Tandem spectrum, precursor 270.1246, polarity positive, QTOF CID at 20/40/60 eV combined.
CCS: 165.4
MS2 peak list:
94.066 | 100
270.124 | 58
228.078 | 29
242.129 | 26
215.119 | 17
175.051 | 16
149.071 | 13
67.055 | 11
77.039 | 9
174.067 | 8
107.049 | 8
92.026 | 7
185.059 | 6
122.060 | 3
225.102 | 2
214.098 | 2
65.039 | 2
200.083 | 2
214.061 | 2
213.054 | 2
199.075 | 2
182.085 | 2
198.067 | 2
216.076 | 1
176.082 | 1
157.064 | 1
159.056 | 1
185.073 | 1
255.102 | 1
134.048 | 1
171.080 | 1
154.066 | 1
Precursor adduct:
[M+H]+
Monoisotopic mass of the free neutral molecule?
269.1164
Formula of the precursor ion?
C15H16N3O2+
The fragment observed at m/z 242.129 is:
C14H16N3O+
Which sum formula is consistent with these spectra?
C15H15N3O2
Which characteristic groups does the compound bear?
methoxy; nitrile; benzene ring
Output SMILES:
N#CC1(c2nc(-c3cccc(OC)c3)no2)CCCC1
